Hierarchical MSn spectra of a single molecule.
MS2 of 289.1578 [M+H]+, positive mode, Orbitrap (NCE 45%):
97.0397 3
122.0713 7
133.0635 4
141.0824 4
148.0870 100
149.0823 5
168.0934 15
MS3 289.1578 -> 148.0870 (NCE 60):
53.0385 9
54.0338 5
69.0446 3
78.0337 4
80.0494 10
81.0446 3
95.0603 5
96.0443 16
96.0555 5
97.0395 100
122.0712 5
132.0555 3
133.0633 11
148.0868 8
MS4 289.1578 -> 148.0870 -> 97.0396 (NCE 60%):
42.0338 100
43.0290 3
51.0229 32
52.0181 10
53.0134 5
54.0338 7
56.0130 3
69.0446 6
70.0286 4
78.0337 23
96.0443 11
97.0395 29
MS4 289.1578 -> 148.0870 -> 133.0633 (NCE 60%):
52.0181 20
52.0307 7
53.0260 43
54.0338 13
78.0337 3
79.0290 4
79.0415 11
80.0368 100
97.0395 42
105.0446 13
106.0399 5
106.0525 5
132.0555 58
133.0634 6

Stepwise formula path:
C14H18FN6+ -(C6H8FN3)-> C8H10N3+ -(CH3)-> C7H7N3+
FORMULA: C14H17FN6
SMILES: CCc1ncnc(N2CCN(c3ncccn3)CC2)c1F
NAME: 4-ethyl-5-fluoro-6-[4-(pyrimidin-2-yl)piperazin-1-yl]pyrimidine
